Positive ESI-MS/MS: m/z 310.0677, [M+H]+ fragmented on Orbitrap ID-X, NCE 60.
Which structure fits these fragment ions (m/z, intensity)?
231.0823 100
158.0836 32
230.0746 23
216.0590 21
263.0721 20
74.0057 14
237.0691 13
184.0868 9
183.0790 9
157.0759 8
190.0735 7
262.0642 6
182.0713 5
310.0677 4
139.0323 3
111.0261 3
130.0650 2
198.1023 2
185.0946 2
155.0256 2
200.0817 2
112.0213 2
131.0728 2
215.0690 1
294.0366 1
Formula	C13H15N3O2S2
Groups	aniline nitrogen, thioether, benzene ring, pyrimidine
Name	N-(4-methanesulfonylphenyl)-5-methyl-2-(methylsulfanyl)pyrimidin-4-amine
Smiles	CSc1ncc(C)c(Nc2ccc(S(C)(=O)=O)cc2)n1
